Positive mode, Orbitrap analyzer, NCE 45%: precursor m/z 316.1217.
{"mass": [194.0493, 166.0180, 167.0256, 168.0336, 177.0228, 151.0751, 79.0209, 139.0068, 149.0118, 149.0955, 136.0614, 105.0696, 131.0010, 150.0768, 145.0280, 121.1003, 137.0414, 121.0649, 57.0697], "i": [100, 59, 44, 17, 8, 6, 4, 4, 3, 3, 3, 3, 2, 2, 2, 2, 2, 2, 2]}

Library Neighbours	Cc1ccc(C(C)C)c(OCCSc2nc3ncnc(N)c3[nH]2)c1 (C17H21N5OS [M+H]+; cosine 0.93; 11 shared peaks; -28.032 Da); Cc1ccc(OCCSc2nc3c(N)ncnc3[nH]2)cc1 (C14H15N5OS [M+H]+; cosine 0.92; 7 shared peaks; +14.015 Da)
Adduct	[M+H]+
Neutral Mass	315.1154
Formula	C15H17N5OS
Precursor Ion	C15H18N5OS+
Diagnostic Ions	136.0614 = protonated adenine
Smiles	Cc1ccc(OCCSc2nc3ncnc(N)c3[nH]2)cc1C
Name	8-{[2-(3,4-dimethylphenoxy)ethyl]sulfanyl}-9H-purin-6-ylamine
